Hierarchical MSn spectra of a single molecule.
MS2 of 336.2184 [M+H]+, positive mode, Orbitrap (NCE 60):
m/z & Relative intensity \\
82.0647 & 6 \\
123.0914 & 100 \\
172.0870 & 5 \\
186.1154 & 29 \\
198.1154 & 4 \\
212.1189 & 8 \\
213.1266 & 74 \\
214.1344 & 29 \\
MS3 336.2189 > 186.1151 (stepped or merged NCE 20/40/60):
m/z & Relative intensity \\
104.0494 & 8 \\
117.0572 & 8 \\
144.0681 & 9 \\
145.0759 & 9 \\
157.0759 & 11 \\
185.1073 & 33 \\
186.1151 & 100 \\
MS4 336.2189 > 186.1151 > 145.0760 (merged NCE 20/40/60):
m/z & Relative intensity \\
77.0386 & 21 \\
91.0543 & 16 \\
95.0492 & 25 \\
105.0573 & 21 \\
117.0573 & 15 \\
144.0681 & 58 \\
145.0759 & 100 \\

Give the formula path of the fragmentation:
C20H26N5+ -(C8H12N3)-> C12H14N2+ -(C3H5)-> C9H9N2+
formula	C20H25N5
smiles	Cc1cc(C(C)Nc2ccc(-c3cn4c(n3)CCCC4)cc2)nn1C
